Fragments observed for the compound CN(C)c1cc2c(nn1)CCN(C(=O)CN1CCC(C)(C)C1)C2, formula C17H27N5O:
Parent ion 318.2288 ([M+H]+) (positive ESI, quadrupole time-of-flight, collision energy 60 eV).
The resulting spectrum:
ion at 70.0651, 13
ion at 83.0854, 6
ion at 110.0969, 2
ion at 112.1124, 100
ion at 176.1055, 5
ion at 177.1141, 8
